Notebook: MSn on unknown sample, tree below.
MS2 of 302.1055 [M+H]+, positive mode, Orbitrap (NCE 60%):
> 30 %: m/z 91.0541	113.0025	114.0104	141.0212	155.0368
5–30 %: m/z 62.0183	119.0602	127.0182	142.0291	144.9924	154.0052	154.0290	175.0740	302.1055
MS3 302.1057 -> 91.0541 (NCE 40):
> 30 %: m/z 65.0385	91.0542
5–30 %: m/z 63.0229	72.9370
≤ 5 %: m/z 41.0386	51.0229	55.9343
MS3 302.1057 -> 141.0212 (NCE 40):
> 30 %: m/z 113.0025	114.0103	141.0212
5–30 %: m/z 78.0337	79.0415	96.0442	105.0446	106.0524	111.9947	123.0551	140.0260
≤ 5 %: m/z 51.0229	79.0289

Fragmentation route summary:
C16H17ClN3O+ -(C9H10ClN3O)-> C7H7+
C16H17ClN3O+ -(C10H11NO)-> C6H6ClN2+
Question: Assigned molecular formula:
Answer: C16H16ClN3O
Question: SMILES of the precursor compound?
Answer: O=C1CN(c2ccncc2Cl)CCN1Cc1ccccc1
Question: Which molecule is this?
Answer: 1-benzyl-4-(3-chloropyridin-4-yl)piperazin-2-one
